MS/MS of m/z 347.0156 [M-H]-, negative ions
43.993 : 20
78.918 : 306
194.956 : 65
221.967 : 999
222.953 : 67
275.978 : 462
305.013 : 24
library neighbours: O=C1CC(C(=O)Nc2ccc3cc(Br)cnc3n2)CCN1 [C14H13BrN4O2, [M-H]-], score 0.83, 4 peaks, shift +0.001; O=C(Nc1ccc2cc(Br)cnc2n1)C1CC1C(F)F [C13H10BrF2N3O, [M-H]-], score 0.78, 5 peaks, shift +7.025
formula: C14H13BrN4O2
precursor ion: C14H12BrN4O2-
fragments: 275.978 C11H7BrN3O-; 221.967 C8H5BrN3-; 78.918 Br-
diagnostic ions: 78.918 = bromide
smiles: CC(=O)N1CC(C(=O)Nc2ccc3cc(Br)cnc3n2)C1
name: 1-acetyl-N-(6-bromo-1,8-naphthyridin-2-yl)azetidine-3-carboxamide
instrument: Bruker timsTOF Pro 2
collision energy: 40 eV
ccs: 185.9
